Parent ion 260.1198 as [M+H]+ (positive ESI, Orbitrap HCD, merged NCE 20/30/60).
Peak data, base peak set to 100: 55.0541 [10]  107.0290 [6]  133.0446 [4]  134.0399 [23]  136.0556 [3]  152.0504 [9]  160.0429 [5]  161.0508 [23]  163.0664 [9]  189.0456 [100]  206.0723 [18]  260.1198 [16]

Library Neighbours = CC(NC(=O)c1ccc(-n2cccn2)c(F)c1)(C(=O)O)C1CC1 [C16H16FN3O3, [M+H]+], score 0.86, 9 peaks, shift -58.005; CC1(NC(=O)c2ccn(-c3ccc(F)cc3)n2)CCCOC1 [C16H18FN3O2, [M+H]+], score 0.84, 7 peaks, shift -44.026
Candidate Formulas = C6H16ClF2N7 (+0.6 ppm), C14H14FN3O (+1.7 ppm), C12H19FNO2P (-4.7 ppm); 6 CHNOPSFCl formulas within 5 ppm
Formula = C14H14FN3O
Fragments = 189.0456 C10H6FN2O+; 161.0508 C9H6FN2+; 134.0399 C8H5FN+
Smiles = O=C(NCC1CC1)c1cc(-c2ccn[nH]2)ccc1F
